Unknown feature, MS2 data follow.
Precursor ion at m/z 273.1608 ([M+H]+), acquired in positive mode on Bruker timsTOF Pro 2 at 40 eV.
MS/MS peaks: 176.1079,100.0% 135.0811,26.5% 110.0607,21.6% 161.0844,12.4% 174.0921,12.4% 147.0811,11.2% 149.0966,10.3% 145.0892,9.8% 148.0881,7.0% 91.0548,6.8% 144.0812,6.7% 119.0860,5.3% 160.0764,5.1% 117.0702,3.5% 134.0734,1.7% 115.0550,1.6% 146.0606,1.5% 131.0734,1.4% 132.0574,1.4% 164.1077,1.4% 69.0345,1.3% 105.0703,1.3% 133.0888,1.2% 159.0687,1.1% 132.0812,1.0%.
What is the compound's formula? C16H20N2O2
Compound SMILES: COc1ccc2c(c1)CN(Cc1nc(C)c(C)o1)CC2
